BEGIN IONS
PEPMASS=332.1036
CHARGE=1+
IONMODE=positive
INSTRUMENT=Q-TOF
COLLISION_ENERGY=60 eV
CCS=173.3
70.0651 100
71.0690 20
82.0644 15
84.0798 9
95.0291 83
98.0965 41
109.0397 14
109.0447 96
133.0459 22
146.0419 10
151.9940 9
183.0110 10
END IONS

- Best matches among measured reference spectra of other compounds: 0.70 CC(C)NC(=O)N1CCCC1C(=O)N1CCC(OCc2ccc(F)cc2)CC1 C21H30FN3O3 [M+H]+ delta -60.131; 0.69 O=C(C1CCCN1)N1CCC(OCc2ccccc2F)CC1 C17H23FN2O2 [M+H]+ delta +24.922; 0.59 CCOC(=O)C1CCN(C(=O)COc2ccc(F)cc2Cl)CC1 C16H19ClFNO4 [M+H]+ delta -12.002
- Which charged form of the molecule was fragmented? [M+H]+
- Formula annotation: C16H14FN3O4
- Present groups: carboxylic acid, amide, benzene ring, pyrrolidine, aryl fluoride
- Write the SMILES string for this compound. c1cc(F)ccc1-n1nc(C(=O)N2CCCC2C(=O)O)ccc1=O
